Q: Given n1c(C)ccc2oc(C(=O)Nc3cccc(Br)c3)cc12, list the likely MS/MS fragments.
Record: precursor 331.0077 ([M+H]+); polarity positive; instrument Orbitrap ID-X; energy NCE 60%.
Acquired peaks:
{53.038, 28};{79.054, 291};{95.049, 65};{104.049, 228};{105.044, 32};{105.057, 39};{106.065, 260};{124.075, 145};{133.052, 93};{134.059, 1000};
{136.039, 35};{160.039, 47};{331.007, 76}
